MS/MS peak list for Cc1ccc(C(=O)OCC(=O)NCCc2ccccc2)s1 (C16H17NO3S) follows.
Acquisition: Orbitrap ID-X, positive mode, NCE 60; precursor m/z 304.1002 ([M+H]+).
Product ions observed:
S [30-100%]:
125.005 [C6H5OS+]
M [5-30%]:
53.038, 97.010 [C5H5S+]
